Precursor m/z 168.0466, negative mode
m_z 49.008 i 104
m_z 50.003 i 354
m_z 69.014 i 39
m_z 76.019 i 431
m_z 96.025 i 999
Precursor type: [M-H]-. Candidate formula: C8H8FNO2. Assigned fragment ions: 96.025 C5H3FN-; 76.019 C5H2N-. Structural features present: carboxylic acid, pyridine, aryl fluoride. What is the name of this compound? 3-(5-fluoropyridin-3-yl)propanoic acid. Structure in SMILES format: O=C(O)CCc1cncc(F)c1. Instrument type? Orbitrap ID-X. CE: 60% (normalized).
